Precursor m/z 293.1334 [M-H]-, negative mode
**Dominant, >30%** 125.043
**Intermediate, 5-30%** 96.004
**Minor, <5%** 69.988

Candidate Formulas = C15H22N2O2S (+1.6 ppm), C10H17F3N6O (-3.1 ppm), C11H22N2O7 (-6.9 ppm), C12H26N2O2S2 (-9.8 ppm); 26 CHNOPSFCl formulas within 10 ppm
Formula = C15H22N2O2S
Precursor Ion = C15H21N2O2S-
Smiles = O=C(NCC(O)C1CCC1)c1scnc1C1CCCC1
Instrument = Bruker timsTOF Pro 2
Collision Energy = 60 eV
Ccs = 175.1
